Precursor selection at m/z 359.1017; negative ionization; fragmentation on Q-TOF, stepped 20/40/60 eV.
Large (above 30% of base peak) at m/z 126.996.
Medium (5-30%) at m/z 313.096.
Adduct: [M+HCOO]-
Neutral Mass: 314.1033
Candidate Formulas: C14H19ClN2O4 (+0.5 ppm), C13H19N2O5P (+1.1 ppm), C14H22Cl2F2O (+6.1 ppm), C13H14N8S (-8.6 ppm); 53 CHNOPSFCl formulas within 10 ppm
Formula: C14H19ClN2O4
Name: N-[2-(3-chlorophenoxy)ethyl]-2-(hydroxymethyl)morpholine-4-carboxamide
Smiles: O=C(NCCOc1cccc(Cl)c1)N1CCOC(CO)C1
